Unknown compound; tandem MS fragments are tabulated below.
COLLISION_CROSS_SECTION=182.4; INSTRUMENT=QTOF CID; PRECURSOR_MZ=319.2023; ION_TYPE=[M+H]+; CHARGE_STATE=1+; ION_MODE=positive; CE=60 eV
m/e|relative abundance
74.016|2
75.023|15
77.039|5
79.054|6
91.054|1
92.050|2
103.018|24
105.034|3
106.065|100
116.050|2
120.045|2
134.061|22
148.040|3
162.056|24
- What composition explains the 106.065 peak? C7H8N+
- Product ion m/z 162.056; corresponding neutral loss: C9H19NO
- Elemental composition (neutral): C18H26N2O3
- SMILES: CNC(=O)c1cccc(C(=O)NCC2(CCOC)CCCC2)c1
